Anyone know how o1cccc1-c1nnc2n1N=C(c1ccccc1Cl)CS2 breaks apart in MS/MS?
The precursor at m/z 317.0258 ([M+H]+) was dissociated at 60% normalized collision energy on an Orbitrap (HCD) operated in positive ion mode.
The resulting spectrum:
94.0283=999; 180.0225=475 = C7H6N3OS+; 136.0503=237 = C6H6N3O+; 93.0205=222; 87.0007=156; 108.0552=145 = C5H6N3+; 121.0393=136; 59.9899=95; 152.0274=89 = C6H6N3S+; 81.0443=88; 80.0490=79; 84.9850=73; 123.0007=60; 150.9958=59 = C6H3N2OS+; 43.0288=48; 71.9898=47 = C2H2NS+; 58.9947=44; 138.0105=40 = C7H5ClN+; 109.0393=36; 124.0212=31
